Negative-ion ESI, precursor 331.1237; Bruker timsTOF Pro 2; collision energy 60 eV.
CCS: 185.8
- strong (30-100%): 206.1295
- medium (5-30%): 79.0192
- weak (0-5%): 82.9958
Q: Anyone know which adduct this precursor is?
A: [M-H]-
Q: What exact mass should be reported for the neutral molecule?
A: 332.1307
Q: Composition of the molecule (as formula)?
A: C16H20N4O2S
Q: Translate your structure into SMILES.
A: CC1CC2CCCCC2N1C(=O)Nc1nnc(-c2ccco2)s1
Q: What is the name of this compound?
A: N-[5-(furan-2-yl)-1,3,4-thiadiazol-2-yl]-2-methyl-octahydro-1H-indole-1-carboxamide
